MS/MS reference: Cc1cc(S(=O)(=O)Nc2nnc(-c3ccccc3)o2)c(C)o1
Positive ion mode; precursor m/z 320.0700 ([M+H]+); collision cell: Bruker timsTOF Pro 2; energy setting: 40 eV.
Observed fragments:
- above 30% of base peak: 111.0447; 159.0119 [C6H7O3S+]
- 5-30%: 95.0496 [C6H7O+]; 117.0012 [C4H5O2S+]; 119.0605 [C7H7N2+]; 145.0407 [C8H5N2O+]
- below 5%: 77.0389 [C6H5+]; 110.0608; 162.0663 [C8H8N3O+]; 171.0924
CCS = 173.2
